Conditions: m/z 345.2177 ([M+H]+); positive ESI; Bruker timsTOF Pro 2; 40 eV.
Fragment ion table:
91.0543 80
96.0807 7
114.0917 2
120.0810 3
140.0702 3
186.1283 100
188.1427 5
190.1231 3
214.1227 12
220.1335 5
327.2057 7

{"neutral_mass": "344.2100", "precursor_ion": "C20H29N2O3+", "neutral_losses": "H2O (water) to 327.2057", "formula": "C20H28N2O3", "rdbe": "8", "smiles": "O=C(CC1(O)CCCN(Cc2ccccc2)C1)N1CCOCC12CC2"}
